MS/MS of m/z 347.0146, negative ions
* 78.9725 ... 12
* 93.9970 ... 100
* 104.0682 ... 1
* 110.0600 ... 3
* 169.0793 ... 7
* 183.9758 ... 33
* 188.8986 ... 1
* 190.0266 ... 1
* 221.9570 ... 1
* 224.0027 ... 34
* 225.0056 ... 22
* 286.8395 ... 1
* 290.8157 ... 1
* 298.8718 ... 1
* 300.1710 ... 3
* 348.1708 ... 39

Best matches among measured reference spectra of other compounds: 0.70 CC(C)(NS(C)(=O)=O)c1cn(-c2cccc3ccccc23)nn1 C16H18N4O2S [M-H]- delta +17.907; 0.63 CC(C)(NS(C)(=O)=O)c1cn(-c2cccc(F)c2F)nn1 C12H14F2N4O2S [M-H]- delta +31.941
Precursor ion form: [M-H]-
Suggest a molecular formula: C12H14Cl2N4O2S
Degrees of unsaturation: 7
Q: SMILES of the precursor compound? CC(C)(NS(C)(=O)=O)c1cn(-c2cc(Cl)cc(Cl)c2)nn1
Which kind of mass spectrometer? Bruker timsTOF Pro 2
CE: 20/40/60 eV combined
Collision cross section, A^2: 195.1
